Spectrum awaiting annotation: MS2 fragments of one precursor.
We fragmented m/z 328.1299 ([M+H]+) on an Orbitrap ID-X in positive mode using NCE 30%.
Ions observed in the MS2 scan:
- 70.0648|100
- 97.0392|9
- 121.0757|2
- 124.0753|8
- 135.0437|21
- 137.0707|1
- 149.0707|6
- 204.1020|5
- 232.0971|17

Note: [M+H]+ assumed; M = 328.1299 - 1.0073 = 327.1226 Da.
5 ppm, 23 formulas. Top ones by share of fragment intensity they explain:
C10H17N9O2S +0.1 ppm, 100%
C14H18FN3O5 -1.3 ppm, 100%
C17H17N3O4 +2.2 ppm, 100%
Parsimony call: C17H17N3O4 (+2.2 ppm, RDBE 11) beats C10H17N9O2S, which covers the fragments equally but needs more heteroatom kinds.
Reading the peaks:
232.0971 C13H14NO3+, loss of C4H4N2O
204.1020 C12H14NO2+, loss of C5H4N2O2
149.0707 C8H9N2O+, loss of C9H9NO3
135.0437 C8H7O2+, loss of C9H11N3O2
124.0753 C7H10NO+, loss of C10H8N2O3
97.0392 C4H5N2O+, loss of C13H13NO3
70.0648 C4H8N+, loss of C13H10N2O4; pyrrolinium (proline/pyrrolidine immonium)
Match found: C17H17N3O4 / O=C(C1COc2ccccc2O1)N1CCC(Oc2cccnn2)C1
